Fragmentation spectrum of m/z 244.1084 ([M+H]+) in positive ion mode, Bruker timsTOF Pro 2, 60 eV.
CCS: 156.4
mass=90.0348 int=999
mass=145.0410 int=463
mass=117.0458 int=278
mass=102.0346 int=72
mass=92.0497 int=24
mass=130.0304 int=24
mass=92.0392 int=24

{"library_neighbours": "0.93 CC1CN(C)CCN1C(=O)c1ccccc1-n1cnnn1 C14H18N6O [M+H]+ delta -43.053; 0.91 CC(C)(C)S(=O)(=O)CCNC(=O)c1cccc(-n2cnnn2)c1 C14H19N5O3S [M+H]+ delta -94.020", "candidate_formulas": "C13H13N3O2 (+1.4 ppm), C8H16F3N3S (-2.4 ppm), C5H18ClN7S (-8.9 ppm); 13 CHNOPSFCl formulas within 10 ppm", "formula": "C13H13N3O2", "fragments": "145.0410 C8H5N2O+; 117.0458 C7H5N2+", "groups": "amide, benzene ring, pyrimidine", "name": "N-(cyclopropylmethyl)-4-oxo-3,4-dihydroquinazoline-2-carboxamide", "smiles": "C(=O)(NCC1CC1)c1nc2ccccc2c(=O)[nH]1"}
